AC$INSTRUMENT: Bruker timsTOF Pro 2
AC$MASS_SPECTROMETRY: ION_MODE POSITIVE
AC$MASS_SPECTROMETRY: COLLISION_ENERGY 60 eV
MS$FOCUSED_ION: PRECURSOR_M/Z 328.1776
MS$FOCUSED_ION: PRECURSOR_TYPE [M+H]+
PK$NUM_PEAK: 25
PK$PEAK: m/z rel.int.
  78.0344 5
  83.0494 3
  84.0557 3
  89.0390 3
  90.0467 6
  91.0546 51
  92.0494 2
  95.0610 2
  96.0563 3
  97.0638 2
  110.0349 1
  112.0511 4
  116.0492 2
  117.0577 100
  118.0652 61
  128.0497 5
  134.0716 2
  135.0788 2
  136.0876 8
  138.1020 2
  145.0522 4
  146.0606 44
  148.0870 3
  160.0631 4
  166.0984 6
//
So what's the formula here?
C17H21N5O2
Structure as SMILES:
Cc1nnc(C2OCCC2CNC(=O)c2cccnc2C2CC2)[nH]1
